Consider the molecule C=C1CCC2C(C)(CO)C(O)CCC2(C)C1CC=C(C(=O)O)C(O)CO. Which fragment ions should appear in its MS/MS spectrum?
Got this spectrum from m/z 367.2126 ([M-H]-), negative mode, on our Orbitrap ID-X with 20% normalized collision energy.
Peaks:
305.210 15 C19H29O3-
349.199 8 C20H29O5-
367.210 100 C20H31O6-
